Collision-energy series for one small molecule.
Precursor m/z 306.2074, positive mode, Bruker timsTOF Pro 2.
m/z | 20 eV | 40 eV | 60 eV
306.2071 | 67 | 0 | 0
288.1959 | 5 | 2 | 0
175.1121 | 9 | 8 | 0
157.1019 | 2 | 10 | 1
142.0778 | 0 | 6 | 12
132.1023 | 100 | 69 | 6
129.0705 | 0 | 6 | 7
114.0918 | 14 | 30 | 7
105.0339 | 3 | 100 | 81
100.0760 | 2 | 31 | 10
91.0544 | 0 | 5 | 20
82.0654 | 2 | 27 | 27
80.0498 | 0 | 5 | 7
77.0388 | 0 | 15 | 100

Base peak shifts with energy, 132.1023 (C6H14NO2+) first, then 77.0388 (C6H5+) at the top of the ramp.
By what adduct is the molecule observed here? [M+H]+
Give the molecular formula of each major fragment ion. 157.1019 C12H13+; 142.0778 C11H10+; 132.1023 C6H14NO2+; 114.0918 C6H12NO+; 100.0760 C5H10NO+; 82.0654 C5H8N+; 77.0388 C6H5+
Formula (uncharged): C18H27NO3
Deduced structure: COC1CC(CO)N(C(=O)CCC(C)(C)c2ccccc2)C1
